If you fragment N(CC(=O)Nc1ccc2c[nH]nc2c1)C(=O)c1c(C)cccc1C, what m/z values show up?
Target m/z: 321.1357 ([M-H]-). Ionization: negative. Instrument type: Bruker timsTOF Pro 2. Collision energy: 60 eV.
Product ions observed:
132.0570:999 104.0515:989 91.0310:431 158.0364:130 131.0499:89 103.0424:37 142.0670:37 90.0343:22 65.0149:21
